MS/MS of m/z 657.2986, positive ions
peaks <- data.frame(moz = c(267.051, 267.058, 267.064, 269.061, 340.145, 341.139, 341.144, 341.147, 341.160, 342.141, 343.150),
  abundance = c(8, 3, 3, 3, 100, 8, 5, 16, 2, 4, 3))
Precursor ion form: [2M+Na]+
Which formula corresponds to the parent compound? C17H23N3OS
Which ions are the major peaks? 340.145 C17H23N3NaOS+, 267.058 C15H11N2OS+
Structure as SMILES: s1c(CCNC(=O)N(CC)CC)nc(-c2ccccc2)c1C
Instrument: Bruker timsTOF Pro 2
Which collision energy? 40 eV
